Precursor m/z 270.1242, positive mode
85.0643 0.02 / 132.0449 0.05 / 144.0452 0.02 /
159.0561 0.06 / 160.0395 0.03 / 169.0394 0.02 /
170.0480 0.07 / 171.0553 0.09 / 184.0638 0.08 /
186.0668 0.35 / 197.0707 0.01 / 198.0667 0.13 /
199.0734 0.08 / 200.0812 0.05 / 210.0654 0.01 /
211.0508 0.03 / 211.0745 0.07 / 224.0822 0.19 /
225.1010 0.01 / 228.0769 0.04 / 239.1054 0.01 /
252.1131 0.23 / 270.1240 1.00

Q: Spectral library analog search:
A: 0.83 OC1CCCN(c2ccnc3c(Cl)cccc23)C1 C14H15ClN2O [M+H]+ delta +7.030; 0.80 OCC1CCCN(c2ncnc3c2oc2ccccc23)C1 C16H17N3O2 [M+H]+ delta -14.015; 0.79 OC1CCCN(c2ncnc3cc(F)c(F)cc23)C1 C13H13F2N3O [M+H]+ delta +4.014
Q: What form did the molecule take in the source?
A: [M+H]+
Q: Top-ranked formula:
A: C15H15N3O2
Q: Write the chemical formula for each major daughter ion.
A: 252.1131 C15H14N3O+, 224.0822 C13H10N3O+, 198.0667 C11H8N3O+, 186.0668 C10H8N3O+, 171.0553 C10H7N2O+
Q: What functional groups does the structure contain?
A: alcohol; benzene ring; piperidine; furan; pyrimidine
Q: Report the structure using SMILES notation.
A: OC1CCCN(c2ncnc3c2oc2ccccc23)C1
Q: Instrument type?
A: Bruker timsTOF Pro 2
Q: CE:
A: 40 eV
Q: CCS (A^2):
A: 159.1
